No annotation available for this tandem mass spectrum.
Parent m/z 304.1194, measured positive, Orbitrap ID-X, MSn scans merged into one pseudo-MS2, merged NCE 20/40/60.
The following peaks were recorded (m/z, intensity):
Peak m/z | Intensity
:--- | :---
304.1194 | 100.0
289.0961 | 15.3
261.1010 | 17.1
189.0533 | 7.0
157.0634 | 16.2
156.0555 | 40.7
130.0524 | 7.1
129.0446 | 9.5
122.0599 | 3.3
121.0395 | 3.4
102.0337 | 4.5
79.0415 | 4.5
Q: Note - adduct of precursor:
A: [M+H]+
Q: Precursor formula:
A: C17H14N5O+
Q: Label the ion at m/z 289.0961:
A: C16H11N5O+
Q: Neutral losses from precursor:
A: CH3 (a methyl radical) to 289.0961
Q: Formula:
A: C17H13N5O
Q: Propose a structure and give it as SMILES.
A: COc1ccc(-c2nc3nccc(-c4ccncc4)n3n2)cc1
Q: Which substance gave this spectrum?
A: 2-(4-methoxyphenyl)-7-(pyridin-4-yl)[1,2,4]triazolo[1,5-a]pyrimidine
